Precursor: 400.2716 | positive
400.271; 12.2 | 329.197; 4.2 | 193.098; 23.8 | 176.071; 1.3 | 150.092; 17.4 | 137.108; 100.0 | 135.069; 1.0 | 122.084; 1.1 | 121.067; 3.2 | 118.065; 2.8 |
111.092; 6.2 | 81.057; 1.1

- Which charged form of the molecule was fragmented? [M+H]+
- From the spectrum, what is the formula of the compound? C22H33N5O2
- Elucidated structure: COc1ccc(C(CNC(=O)NC(C)c2c(C)nn(C)c2C)N2CCCC2)cc1
- What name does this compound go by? 1-[2-(4-methoxyphenyl)-2-(pyrrolidin-1-yl)ethyl]-3-[1-(1,3,5-trimethyl-1H-pyrazol-4-yl)ethyl]urea
- MS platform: Bruker timsTOF Pro 2
- Collision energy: stepped 20/40/60 eV
- CCS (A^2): 200.1
